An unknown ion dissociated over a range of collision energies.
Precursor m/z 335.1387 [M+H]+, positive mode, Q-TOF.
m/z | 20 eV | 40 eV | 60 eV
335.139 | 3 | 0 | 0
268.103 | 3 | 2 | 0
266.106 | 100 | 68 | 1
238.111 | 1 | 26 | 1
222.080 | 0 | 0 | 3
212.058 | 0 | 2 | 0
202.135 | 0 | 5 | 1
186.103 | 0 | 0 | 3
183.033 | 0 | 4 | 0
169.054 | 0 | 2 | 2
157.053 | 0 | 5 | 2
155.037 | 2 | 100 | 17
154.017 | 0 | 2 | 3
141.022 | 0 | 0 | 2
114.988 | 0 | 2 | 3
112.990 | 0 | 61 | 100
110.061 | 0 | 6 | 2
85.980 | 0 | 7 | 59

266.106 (C13H17ClN3O+) rules the low-energy spectrum, and 112.990 (C4H2ClN2+) rules the high-energy one.
Formula: C15H19ClN6O
Smiles: C1(Cn2ccnn2)CCCN1C(=O)c1nc(C(C)C)ncc1Cl
